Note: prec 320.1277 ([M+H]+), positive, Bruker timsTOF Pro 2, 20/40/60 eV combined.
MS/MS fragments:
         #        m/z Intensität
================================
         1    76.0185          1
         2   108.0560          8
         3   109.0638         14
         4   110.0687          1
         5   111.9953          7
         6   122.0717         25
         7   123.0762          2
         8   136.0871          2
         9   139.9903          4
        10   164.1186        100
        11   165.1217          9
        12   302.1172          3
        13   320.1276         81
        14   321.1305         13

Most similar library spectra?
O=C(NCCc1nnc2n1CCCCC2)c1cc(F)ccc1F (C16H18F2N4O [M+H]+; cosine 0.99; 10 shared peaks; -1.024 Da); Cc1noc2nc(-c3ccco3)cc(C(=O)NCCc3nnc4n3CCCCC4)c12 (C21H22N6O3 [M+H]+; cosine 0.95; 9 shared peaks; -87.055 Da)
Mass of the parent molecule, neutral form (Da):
319.1200
Elemental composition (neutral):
C15H18ClN5O
Fragment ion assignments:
164.1186 C9H14N3+; 122.0717 C6H8N3+; 108.0560 C5H6N3+
What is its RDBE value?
9
Structural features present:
amide; pyridine; aryl chloride
Q: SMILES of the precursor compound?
O=C(NCCc1nnc2n1CCCCC2)c1cncc(Cl)c1
